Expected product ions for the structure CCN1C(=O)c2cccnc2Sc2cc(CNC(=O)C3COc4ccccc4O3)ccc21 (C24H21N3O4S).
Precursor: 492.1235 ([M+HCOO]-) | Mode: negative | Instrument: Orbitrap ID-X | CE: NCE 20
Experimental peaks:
446.1180:999 416.1074:193 180.0255:63 109.0289:696 44.9976:239
